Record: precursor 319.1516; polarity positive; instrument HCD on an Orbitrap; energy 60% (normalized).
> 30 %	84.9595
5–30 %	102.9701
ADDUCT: [M+Na]+
CANDIDATE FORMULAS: C16H24O5 (0.0 ppm), C14H26F2O2S (+0.7 ppm), C10H25N4O4P (+3.5 ppm); 11 CHNOPSFCl formulas within 5 ppm
FORMULA: C16H24O5
